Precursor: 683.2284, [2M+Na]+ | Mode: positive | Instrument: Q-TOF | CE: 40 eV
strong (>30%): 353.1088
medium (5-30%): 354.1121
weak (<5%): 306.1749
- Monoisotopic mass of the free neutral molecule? 330.1191
- Which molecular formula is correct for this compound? C15H17F3N2O3
